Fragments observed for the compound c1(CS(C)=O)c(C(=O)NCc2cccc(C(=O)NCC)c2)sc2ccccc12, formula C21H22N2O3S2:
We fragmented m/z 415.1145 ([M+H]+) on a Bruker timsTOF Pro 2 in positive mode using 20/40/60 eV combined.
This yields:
- strong, above 30% of base peak: 119.0497 [C8H7O+]	351.1171 [C20H19N2O2S+]
- medium, 5-30%: 91.0547 [C7H7+]	162.0920 [C10H12NO+]	175.0220 [C10H7OS+]	277.0324 [C17H9O2S+]	397.1047 [C21H21N2O2S2+]	415.1150 [C21H23N2O3S2+]
- weak, below 5%: 188.0173 [C10H6NOS+]	306.0591 [C18H12NO2S+]
CCS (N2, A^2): 195.3
